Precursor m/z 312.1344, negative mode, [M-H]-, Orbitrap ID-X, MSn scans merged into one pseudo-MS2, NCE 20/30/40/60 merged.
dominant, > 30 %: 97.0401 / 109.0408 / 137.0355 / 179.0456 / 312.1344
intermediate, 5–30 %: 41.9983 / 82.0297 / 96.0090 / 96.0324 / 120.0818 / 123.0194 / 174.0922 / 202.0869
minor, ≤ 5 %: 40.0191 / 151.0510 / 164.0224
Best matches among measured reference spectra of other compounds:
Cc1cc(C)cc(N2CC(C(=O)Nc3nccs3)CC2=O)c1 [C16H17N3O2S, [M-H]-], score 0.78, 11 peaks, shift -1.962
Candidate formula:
C17H19N3O3
Formula, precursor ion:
C17H18N3O3-
Label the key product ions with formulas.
179.0456 C8H7N2O3-; 137.0355 C6H5N2O2-; 97.0401 C4H5N2O-
Double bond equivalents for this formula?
10
Predicted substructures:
amide, lactam, benzene ring
Suggested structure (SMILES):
CCc1ccc(N2CC(C(=O)Nc3cc(C)on3)CC2=O)cc1
